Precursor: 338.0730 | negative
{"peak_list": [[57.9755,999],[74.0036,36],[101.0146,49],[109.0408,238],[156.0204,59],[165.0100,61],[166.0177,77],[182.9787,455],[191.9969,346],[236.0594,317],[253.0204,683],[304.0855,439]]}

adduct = [M-H]-
candidate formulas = C15H18ClN3O2S (-1.6 ppm), C8H17F4N5OS2 (-2.3 ppm), C10H21ClF3N3S2 (-4.4 ppm); 49 CHNOPSFCl formulas within 5 ppm
formula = C15H18ClN3O2S
precursor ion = C15H17ClN3O2S-
fragments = 253.0204 C11H10ClN2OS-; 182.9787 C7H4ClN2S-; 57.9755 CNS-
smiles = C(=O)(CCC)Nc1ccc(Cl)c(NC(=S)NC(=O)C2CC2)c1
instrument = Orbitrap ID-X, MSn scans merged into one pseudo-MS2
collision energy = NCE 15/20/40/60 merged
